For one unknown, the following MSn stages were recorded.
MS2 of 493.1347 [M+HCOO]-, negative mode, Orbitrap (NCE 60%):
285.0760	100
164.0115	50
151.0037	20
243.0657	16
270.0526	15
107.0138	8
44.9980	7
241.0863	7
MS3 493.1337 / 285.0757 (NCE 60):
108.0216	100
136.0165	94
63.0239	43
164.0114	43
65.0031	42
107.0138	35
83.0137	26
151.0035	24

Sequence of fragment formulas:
C23H25O12-, minus C7H12O7 gives C16H13O5-
What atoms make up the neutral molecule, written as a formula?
C22H24O10
Report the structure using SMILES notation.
COc1ccc(C2CC(=O)c3c(O)cc(OC4OC(CO)C(O)C(O)C4O)cc3O2)cc1
What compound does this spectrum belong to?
Isosakuranin
